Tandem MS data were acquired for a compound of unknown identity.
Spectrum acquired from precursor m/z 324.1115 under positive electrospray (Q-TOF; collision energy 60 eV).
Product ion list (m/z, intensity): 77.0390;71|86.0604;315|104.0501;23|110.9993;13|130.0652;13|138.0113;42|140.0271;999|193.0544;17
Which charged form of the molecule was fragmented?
[M+H]+
Neutral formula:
C15H18ClN3O3
Inferred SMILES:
O=C(NC1CCN(c2ccccc2Cl)C1=O)C1CNCCO1
